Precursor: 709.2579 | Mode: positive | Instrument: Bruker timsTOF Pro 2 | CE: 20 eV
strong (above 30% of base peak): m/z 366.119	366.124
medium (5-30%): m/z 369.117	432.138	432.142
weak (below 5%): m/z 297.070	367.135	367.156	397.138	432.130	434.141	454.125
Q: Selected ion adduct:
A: [2M+Na]+
Q: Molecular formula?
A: C18H21N3O2S
